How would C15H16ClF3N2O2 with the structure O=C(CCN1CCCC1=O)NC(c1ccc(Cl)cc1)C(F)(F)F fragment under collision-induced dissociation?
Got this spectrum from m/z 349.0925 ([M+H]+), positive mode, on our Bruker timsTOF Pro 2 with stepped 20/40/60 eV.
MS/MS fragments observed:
+++ 30-100%:
98.0607 [C5H8NO+]	140.0710 [C7H10NO2+]
++ 5-30%:
70.0657 [C4H8N+]	143.0061	193.0033 [C8H5ClF3+]
+ 0-5%:
69.0340 [C4H5O+]	86.0605 [C4H8NO+]	349.0934 [C15H17ClF3N2O2+]
